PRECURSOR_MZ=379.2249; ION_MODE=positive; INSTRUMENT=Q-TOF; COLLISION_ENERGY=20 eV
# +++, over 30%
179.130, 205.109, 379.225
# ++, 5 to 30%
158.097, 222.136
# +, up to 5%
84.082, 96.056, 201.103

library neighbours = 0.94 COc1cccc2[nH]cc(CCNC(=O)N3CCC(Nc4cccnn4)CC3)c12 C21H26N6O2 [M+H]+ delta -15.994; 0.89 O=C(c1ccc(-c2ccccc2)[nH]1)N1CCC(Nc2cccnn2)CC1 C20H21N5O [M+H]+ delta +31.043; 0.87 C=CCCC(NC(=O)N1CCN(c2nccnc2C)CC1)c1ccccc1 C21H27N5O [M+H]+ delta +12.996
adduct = [M+H]+
neutral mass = 378.2168
formula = C21H26N6O
diagnostic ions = 84.082 = tetrahydropyridinium (piperidine type)
smiles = Cc1cccc2[nH]cc(CCNC(=O)N3CCC(Nc4cccnn4)CC3)c12
